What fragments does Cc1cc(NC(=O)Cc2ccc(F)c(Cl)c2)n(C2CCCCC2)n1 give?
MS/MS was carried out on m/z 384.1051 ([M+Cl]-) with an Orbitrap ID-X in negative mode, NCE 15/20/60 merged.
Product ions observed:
Intense: [348.1267]
Moderate: [143.0066]
Faint: [384.1035]
